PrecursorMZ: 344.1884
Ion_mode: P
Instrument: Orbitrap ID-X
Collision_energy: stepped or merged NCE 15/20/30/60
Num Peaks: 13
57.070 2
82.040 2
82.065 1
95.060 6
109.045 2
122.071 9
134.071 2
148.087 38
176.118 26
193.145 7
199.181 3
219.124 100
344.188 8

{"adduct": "[M+H]+", "formula": "C18H22FN5O", "precursor_ion": "C18H23FN5O+", "fragments": "219.124 C11H15N4O+, 193.145 C10H17N4+, 176.118 C10H14N3+, 148.087 C8H10N3+, 122.071 C6H8N3+", "smiles": "Cc1ccc(N2CCCC(NC(=O)NCc3cccc(F)c3)C2)nn1"}
